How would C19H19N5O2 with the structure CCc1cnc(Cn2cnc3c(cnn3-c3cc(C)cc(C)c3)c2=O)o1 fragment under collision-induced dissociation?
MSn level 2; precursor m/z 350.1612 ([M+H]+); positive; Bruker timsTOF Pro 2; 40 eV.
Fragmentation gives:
# Mass	Relative intensity	assignment
67.043	0.03	C4H5N+
68.050	0.04	C4H6N+
80.050	0.04	C5H6N+
82.066	0.11	C5H8N+
83.049	0.03
110.060	1.00	C6H8NO+
186.103	0.05
214.098	0.06
241.109	0.12	C13H13N4O+
253.109	0.03	C14H13N4O+
Collision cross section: 193.8
